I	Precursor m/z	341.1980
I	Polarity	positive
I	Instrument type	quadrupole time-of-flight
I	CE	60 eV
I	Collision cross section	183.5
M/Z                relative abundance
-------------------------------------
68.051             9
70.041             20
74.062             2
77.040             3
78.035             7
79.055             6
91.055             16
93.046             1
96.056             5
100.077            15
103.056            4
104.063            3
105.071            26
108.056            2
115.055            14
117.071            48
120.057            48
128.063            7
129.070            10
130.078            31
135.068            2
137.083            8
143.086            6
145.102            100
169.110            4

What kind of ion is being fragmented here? [M+H]+. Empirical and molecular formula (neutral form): C19H24N4O2. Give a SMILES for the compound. COC1CC(c2ncn[nH]2)N(C(=O)Cc2ccc3c(c2)CCCC3)C1.
